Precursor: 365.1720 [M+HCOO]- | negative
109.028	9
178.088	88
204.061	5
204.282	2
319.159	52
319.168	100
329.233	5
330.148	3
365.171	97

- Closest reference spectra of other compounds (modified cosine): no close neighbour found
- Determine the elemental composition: C17H24N2O4
- Predicted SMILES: CCOC1CC(NC(=O)NCCC2COc3ccccc3O2)C1
- Instrument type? Bruker timsTOF Pro 2
- CE: 20 eV
- CCS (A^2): 196.2
